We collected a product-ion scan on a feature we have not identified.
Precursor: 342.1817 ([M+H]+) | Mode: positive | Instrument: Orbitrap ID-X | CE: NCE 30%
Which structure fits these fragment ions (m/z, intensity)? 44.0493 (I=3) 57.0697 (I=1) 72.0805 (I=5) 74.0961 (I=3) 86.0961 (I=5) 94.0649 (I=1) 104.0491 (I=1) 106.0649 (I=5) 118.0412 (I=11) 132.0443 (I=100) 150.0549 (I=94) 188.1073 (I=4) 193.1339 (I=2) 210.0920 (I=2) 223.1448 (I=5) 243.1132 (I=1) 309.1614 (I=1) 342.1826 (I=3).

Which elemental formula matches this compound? C19H23N3O3. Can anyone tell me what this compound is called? Nexturastat A. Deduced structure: N(CCCC)(Cc1ccc(C(=O)NO)cc1)C(=O)Nc1ccccc1.
